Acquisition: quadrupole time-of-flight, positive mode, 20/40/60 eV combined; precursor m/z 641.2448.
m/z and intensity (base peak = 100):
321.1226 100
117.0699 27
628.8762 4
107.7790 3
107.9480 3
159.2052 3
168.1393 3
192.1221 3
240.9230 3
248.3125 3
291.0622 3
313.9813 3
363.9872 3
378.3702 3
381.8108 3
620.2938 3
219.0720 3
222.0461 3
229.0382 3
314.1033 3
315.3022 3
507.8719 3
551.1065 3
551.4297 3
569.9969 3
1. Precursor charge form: [2M+H]+
2. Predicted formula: C16H20N2O3S
3. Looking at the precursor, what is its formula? C32H41N4O6S2+
4. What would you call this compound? N-[2-(3,5-dimethyl-1,2-oxazol-4-yl)ethyl]-2,3-dihydro-1H-indene-5-sulfonamide
5. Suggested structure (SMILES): Cc1noc(C)c1CCNS(=O)(=O)c1ccc2c(c1)CCC2
